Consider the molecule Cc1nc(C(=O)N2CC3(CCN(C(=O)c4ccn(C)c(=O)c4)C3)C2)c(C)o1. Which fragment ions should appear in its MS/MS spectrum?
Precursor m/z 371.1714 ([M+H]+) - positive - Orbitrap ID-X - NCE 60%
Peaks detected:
[42.0337/6%, 54.0336/18%, 67.0174/7%, 80.0491/51%, 82.0283/35%, 96.0439/8%, 96.0803/5%, 108.0440/8%, 124.0388/13%, 126.0544/9%, 136.0388/27%, 142.0494/100%]
